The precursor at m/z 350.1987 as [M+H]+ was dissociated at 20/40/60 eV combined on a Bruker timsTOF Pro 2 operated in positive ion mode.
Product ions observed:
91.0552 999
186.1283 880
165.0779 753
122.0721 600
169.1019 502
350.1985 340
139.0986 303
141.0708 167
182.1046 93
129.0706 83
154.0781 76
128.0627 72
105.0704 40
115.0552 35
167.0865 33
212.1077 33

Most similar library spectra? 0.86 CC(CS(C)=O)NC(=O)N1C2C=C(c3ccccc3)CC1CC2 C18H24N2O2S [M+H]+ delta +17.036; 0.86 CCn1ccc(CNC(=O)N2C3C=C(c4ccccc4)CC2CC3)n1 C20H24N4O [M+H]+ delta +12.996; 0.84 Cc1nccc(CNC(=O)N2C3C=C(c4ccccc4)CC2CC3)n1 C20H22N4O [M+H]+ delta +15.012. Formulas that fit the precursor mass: C9H26ClF2N9O (-0.8 ppm), C20H23N5O (+3.3 ppm), C16H28FNO6 (+3.9 ppm); 27 CHNOPSFCl formulas within 10 ppm. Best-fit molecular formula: C20H23N5O. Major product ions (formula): 186.1283 C13H16N+, 165.0779 C7H9N4O+, 91.0552 C7H7+. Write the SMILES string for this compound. O=C(NCc1nc(C2CC2)n[nH]1)N1C2C=C(c3ccccc3)CC1CC2.
